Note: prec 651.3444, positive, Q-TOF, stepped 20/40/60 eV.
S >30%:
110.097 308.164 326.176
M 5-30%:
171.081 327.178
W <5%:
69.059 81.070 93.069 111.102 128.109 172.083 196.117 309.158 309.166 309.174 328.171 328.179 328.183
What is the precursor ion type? [2M+H]+. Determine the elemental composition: C20H23NO3. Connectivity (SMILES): COc1ccc2cccc(CC(=O)N3CCC(O)(C4CC4)C3)c2c1.
